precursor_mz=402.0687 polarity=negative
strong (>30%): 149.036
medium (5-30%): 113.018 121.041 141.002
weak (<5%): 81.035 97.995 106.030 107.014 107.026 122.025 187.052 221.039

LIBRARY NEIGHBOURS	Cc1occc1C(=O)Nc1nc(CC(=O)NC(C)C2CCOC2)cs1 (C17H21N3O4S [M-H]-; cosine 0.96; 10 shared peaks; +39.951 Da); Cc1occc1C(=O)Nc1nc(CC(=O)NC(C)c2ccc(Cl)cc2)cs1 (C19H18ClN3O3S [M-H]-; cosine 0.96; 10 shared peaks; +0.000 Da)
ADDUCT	[M-H]-
FORMULA	C19H18ClN3O3S
RDBE	12
NAME	N-[4-({[1-(3-chlorophenyl)ethyl]carbamoyl}methyl)-1,3-thiazol-2-yl]-2-methylfuran-3-carboxamide
SMILES	Cc1occc1C(=O)Nc1nc(CC(=O)NC(C)c2cccc(Cl)c2)cs1
INSTRUMENT	Bruker timsTOF Pro 2
COLLISION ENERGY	60 eV
CCS	196.3
